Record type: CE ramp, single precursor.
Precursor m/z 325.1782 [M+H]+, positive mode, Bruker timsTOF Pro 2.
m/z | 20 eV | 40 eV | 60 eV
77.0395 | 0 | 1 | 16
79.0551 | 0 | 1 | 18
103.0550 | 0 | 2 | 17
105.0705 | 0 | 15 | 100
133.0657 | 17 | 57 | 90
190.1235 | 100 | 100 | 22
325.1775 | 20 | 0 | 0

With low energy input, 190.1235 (C12H16NO+) is the prominent product ion; with high energy input, 105.0705 (C8H9+) is.
formula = C17H20N6O
smiles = Cc1ccc(C(=O)N(C)CCn2cnc3c(N)ncnc32)cc1C
